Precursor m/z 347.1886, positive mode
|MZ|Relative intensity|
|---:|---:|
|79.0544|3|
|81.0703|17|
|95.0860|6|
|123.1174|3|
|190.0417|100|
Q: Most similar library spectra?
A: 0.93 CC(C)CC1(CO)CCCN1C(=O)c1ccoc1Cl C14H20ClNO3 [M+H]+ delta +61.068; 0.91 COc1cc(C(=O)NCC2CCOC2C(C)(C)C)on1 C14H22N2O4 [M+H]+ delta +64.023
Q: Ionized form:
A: [M+H]+
Q: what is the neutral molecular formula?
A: C18H23FN4O2
Q: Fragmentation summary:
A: 190.0417 C9H5FN3O+, 95.0860 C7H11+, 81.0703 C6H9+
Q: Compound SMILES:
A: O=C(NC(CCO)C1CCCCC1)c1cnn(-c2ccc(F)cc2)n1
Q: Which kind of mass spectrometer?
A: Bruker timsTOF Pro 2
Q: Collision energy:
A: 40 eV
Q: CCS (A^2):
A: 186.6
